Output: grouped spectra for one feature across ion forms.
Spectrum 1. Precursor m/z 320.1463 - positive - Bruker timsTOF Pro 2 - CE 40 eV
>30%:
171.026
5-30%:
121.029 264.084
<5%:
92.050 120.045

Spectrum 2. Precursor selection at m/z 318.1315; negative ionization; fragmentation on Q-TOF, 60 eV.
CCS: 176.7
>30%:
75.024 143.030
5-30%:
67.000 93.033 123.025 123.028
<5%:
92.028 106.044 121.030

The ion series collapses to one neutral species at 319.1390 from 320.1463 as [M+H]+, 319.1388 from 318.1315 as [M-H]-.
Q: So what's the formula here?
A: C18H19F2NO2
Q: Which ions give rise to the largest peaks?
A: from the [M+H]+ precursor, 264.084 C14H12F2NO2+, 171.026 C8H5F2O2+, 121.029 C7H5O2+
Q: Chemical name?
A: N-(2-tert-butylphenyl)-4-(difluoromethoxy)benzamide
Q: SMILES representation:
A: CC(C)(C)c1ccccc1NC(=O)c1ccc(OC(F)F)cc1
